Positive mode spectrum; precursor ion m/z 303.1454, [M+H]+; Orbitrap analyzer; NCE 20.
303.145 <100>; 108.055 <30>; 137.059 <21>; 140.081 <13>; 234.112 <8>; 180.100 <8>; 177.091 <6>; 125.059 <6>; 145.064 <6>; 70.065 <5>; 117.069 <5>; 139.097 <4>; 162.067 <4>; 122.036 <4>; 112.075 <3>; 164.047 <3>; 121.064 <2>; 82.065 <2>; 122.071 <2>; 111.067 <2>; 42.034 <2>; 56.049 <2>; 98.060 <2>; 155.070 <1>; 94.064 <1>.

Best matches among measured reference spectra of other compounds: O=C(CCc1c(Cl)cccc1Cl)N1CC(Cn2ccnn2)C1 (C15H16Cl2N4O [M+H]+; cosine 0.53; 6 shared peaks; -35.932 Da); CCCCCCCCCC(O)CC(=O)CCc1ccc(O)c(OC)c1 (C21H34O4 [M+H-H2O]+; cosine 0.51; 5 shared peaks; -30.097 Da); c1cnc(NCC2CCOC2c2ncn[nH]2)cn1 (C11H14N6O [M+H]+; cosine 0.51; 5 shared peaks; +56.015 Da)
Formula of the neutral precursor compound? C15H18N4O3
Fragment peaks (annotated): 234.112 C13H16NO3+; 180.100 C8H12N4O+; 137.059 C8H9O2+; 125.059 C7H9O2+; 108.055 C5H6N3+
Top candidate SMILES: COc1ccccc1OCC(=O)N1CC(Cn2ccnn2)C1
